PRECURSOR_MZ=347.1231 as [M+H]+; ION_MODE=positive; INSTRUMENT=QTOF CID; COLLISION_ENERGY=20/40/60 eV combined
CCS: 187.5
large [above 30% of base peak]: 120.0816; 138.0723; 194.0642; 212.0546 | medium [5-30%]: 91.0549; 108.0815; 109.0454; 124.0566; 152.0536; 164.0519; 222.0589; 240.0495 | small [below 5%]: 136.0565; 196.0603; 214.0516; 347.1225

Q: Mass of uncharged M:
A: 346.1151
Q: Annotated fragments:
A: 240.0495 C11H11FNO2S+, 222.0589 C11H12NO2S+, 212.0546 C10H11FNOS+, 138.0723 C8H9FN+, 124.0566 C7H7FN+
Q: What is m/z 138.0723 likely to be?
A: C8H9FN+
Q: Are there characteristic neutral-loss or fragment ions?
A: 109.0454 = fluorobenzyl
Q: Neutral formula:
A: C18H19FN2O2S
Q: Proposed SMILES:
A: Cc1ccc(NC(=O)CSCC(=O)Nc2cc(F)ccc2C)cc1
